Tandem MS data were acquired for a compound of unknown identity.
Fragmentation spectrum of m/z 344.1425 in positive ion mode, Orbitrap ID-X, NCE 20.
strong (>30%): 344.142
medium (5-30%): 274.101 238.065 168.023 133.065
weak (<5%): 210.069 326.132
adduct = [M+H]+
formula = C18H21N3O2S
smiles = Cc1ccc(C(=O)CSc2ccc(NC(=O)C(C)C)nn2)c(C)c1
